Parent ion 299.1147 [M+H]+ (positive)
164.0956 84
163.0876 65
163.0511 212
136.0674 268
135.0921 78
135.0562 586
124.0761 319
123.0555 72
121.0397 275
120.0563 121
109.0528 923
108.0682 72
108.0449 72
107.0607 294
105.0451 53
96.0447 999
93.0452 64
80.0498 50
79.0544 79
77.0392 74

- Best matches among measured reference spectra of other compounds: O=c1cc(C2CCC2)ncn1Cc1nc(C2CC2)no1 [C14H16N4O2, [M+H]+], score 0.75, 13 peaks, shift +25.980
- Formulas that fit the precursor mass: C13H19N2O4P (-2.8 ppm), C15H14N4O3 (+2.8 ppm), C15H14F4N2 (-6.3 ppm), C12H20F2O4S (+8.0 ppm); 37 CHNOPSFCl formulas within 10 ppm
- What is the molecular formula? C15H14N4O3
- Exercise: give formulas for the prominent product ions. 135.0562 C7H7N2O+; 121.0397 C6H5N2O+; 107.0607 C6H7N2+
- What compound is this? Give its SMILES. O=c1cc(C2CCC2)ncn1Cc1nc(-c2ccco2)no1
- Which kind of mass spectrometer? Bruker timsTOF Pro 2
- Collision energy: 40 eV
- CCS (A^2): 174.6
